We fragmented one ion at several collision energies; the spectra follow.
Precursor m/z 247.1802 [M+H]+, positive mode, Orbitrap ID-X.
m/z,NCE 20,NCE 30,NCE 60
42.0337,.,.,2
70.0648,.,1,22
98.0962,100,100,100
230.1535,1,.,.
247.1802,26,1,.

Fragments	98.0962 C6H12N+; 70.0648 C4H8N+
Formula	C15H22N2O
Smiles	Cc1cccc(C)c1NC(=O)C1CCCCN1C
Name	mepivacaine
